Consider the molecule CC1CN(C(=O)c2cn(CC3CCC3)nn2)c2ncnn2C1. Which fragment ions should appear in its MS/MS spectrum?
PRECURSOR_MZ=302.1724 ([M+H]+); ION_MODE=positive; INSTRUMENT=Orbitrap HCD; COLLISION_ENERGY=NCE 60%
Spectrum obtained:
<pre>
41.0384 = 13
53.0384 = 9
55.0540 = 9
68.0128 = 14
69.0696 = 20
80.0493 = 34
97.0507 = 43
139.0979 = 100
151.0979 = 21
152.0819 = 17
179.0931 = 12
193.1089 = 9
</pre>
